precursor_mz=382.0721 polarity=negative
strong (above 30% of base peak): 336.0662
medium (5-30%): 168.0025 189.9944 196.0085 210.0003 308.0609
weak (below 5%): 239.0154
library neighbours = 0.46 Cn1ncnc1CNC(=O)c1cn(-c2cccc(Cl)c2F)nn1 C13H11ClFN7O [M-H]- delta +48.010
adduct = [M+HCOO]-
formula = C14H13ClFN5O2
groups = amide; lactam; benzene ring; aryl fluoride; aryl chloride
smiles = CN1CC(NC(=O)c2cn(-c3cccc(Cl)c3F)nn2)CC1=O
name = 1-(3-chloro-2-fluorophenyl)-N-(1-methyl-5-oxopyrrolidin-3-yl)-1H-1,2,3-triazole-4-carboxamide
instrument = Bruker timsTOF Pro 2
collision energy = 20 eV
ccs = 188.8
